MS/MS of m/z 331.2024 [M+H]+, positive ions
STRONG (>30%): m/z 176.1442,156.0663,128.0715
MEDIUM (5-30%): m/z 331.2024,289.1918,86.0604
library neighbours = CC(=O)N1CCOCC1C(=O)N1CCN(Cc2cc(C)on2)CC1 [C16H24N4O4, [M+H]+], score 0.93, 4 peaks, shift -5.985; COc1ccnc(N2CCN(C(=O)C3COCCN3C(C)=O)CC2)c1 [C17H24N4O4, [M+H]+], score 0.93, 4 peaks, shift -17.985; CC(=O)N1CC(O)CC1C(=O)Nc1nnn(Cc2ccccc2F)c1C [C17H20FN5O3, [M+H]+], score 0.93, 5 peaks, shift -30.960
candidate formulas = C12H26N8OS (+0.3 ppm), C19H26N2O3 (+2.4 ppm), C17H31O4P (-2.6 ppm); 26 CHNOPSFCl formulas within 10 ppm
formula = C19H26N2O3
fragments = 289.1918 C17H25N2O2+, 176.1442 C12H18N+, 156.0663 C7H10NO3+, 128.0715 C6H10NO2+, 86.0604 C4H8NO+
groups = amide, alcohol, benzene ring, pyrrolidine
smiles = CC(=O)N1CC(O)CC1C(=O)N1CC(c2ccccc2)(C(C)C)C1
instrument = Bruker timsTOF Pro 2
collision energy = 20 eV
ccs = 183.7
